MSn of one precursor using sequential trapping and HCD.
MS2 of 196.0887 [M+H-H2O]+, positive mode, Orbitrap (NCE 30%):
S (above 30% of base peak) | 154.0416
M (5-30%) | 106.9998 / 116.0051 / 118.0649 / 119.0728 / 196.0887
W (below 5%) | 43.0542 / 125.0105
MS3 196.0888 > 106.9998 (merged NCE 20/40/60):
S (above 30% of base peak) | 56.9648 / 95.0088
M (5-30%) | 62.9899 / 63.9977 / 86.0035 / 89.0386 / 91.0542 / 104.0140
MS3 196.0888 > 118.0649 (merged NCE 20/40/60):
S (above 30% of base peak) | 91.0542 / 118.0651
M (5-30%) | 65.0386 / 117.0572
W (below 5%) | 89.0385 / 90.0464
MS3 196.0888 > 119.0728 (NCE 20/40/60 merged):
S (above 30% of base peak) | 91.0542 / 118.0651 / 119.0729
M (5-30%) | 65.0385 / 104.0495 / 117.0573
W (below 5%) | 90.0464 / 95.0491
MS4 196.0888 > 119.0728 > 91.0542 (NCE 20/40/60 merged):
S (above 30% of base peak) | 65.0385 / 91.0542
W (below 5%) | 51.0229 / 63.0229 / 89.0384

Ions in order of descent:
C11H15ClN+ -(C3H7Cl)-> C8H8N+
C11H15ClN+ -(C3H6Cl)-> C8H9N+ -(CH2N)-> C7H7+
{"formula": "C11H16ClNO", "class": "Benzenoids > Benzene and substituted derivatives > Halobenzenes", "smiles": "CC(C)NCC(O)c1ccccc1Cl", "name": "Clorprenaline"}
